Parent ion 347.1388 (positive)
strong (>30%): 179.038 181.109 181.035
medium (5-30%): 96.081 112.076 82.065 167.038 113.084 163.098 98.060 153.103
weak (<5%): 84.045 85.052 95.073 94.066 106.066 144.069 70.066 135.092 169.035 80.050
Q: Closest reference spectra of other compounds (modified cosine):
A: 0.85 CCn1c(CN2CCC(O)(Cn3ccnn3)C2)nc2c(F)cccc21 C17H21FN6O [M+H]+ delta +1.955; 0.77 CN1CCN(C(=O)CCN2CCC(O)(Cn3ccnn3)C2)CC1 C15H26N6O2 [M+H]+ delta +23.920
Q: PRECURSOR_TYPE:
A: [M+H]+
Q: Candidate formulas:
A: C14H23F4O3P (-1.6 ppm), C16H19ClN6O (+1.8 ppm), C10H20F2N4O7 (+4.4 ppm), C17H22N4S2 (+8.5 ppm); 79 CHNOPSFCl formulas within 10 ppm
Q: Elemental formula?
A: C16H19ClN6O
Q: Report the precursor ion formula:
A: C16H20ClN6O+
Q: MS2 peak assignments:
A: 181.109 C8H13N4O+; 179.038 C9H8ClN2+; 167.038 C8H8ClN2+; 163.098 C8H11N4+; 113.084 C4H9N4+; 112.076 C6H10NO+; 96.081 C6H10N+; 82.065 C5H8N+
Q: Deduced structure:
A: Cn1c(CN2CCC(O)(Cn3ccnn3)C2)nc2ccc(Cl)cc21
Q: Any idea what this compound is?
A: 1-[(6-chloro-1-methyl-1H-1,3-benzodiazol-2-yl)methyl]-3-[(1H-1,2,3-triazol-1-yl)methyl]pyrrolidin-3-ol
Q: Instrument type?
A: Bruker timsTOF Pro 2
Q: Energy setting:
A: 40 eV
Q: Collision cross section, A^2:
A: 176.2
